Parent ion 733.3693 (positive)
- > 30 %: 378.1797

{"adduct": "[2M+Na]+", "formula": "C20H25N3O3", "instrument": "Bruker timsTOF Pro 2", "collision_energy": "stepped 20/40/60 eV", "ccs": "264.9"}
